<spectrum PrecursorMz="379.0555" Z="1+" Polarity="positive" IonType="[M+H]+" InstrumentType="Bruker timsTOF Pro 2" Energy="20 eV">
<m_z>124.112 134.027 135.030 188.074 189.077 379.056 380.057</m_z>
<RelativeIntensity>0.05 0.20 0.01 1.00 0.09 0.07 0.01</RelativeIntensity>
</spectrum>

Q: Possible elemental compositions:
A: C14H19ClN2O4S2 (+2.0 ppm), C14H12FN6O2PS (+4.8 ppm), C20H14ClF3S (+6.7 ppm), C17H13Cl2FN4O (+8.4 ppm); 196 CHNOPSFCl formulas within 10 ppm
Q: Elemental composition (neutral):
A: C14H19ClN2O4S2
Q: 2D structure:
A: O=S(=O)(NC1CCCN(S(=O)(=O)C2CC2)C1)c1ccccc1Cl
